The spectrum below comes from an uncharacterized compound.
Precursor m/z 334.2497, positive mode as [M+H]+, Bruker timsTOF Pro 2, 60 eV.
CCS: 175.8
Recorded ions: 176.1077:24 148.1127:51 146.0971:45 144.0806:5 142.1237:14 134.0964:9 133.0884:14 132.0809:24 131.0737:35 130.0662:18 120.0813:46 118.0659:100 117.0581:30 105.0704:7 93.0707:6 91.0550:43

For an [M+H]+ ion, the uncharged species has mass 334.2497 - 1.0073 = 333.2424 Da.
Of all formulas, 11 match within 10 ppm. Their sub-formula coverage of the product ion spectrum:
C19H31N3O2 +2.4 ppm, 100%
C14H32ClN7 +5.0 ppm, 5%
C12H28FN9O +7.0 ppm, 21%
C14H29F2N7 -8.5 ppm, 24%
C24H31N -9.7 ppm, 92%
Fragment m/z 176.1077 (C11H14NO+) is derivable from C19H31N3O2 only; C24H31N lacks the atoms for it.
Consensus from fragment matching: C19H31N3O2 (+2.4 ppm error, RDBE 6).
Fragments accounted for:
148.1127 C10H14N+, loss of C9H18N2O2
146.0971 C10H12N+, loss of C9H20N2O2
131.0737 C9H9N+, loss of C10H23N2O2
120.0813 C8H10N+, loss of C11H22N2O2
118.0659 C8H8N+, loss of C11H24N2O2
117.0581 C8H7N+, loss of C11H25N2O2
91.0550 C7H7+, loss of C12H25N3O2; benzyl/tropylium
Proposed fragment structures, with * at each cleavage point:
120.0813 *CNCc1ccccc1*
118.0659 *CNCc1ccccc1*
117.0581 *CNCc1ccccc1*
91.0550 *Cc1ccccc1*
Record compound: 2-{4-[({[2-(morpholin-4-yl)phenyl]methyl}amino)methyl]piperidin-1-yl}ethan-1-ol [C19H31N3O2] OCCN1CCC(CNCc2ccccc2N2CCOCC2)CC1
